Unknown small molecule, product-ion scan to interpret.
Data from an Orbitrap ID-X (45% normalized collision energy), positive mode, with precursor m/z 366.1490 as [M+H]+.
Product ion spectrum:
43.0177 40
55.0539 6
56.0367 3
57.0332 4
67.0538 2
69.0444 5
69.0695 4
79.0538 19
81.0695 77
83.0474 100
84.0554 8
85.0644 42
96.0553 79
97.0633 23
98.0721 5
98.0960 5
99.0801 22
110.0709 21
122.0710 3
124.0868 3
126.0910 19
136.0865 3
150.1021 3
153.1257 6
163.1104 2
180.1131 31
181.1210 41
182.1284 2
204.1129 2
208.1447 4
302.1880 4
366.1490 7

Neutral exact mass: 365.1409. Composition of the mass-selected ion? C17H24N3O4S+. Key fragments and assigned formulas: 181.1210 C9H15N3O+, 96.0553 C4H6N3+, 85.0644 C5H9O+, 83.0474 C3H5N3+, 81.0695 C6H9+. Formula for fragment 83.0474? C3H5N3+. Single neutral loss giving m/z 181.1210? C8H9O3S. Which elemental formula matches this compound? C17H23N3O4S. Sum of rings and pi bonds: 8. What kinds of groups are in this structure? sulfonamide; benzene ring; pyrazole. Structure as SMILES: c1ccccc1OCCS(=O)(=O)Nc1cnn(CC2CCCCO2)c1.
